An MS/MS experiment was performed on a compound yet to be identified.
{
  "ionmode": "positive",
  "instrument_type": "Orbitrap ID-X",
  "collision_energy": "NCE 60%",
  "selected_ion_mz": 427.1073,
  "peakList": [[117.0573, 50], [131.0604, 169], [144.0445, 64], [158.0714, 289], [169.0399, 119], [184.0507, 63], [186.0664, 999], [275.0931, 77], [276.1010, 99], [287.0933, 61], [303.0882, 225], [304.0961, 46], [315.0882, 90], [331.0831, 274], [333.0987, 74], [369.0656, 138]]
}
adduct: [M+H]+
neutral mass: 426.0998
precursor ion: C20H19N4O5S+
fragments: 369.0656 C17H13N4O4S+; 333.0987 C18H13N4O3+; 331.0831 C18H11N4O3+; 315.0882 C18H11N4O2+; 303.0882 C17H11N4O2+
formula: C20H18N4O5S
rdbe: 14
groups: sulfone; methoxy; benzene ring; pyrazole; pyrimidine
smiles: c1cc(OC)c(OC)c(-c2nc3c(c(S(C)(=O)=O)nn3-c3ccccc3)c(=O)[nH]2)c1
